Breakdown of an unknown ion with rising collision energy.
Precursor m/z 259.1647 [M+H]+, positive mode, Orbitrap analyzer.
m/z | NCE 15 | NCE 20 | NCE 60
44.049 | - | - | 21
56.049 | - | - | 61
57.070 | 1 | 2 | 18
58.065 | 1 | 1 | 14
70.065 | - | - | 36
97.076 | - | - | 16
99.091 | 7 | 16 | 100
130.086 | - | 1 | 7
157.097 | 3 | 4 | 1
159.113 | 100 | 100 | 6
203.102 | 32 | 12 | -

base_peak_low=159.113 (C7H15N2O2+); base_peak_high=99.091 (C5H11N2+)
1. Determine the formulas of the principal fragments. 203.102 C8H15N2O4+; 159.113 C7H15N2O2+; 99.091 C5H11N2+; 97.076 C5H9N2+; 70.065 C4H8N+; 58.065 C3H8N+; 57.070 C4H9+; 56.049 C3H6N+
2. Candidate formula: C12H22N2O4
3. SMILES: COC(=O)C1CN(C(=O)OC(C)(C)C)C(C)CN1
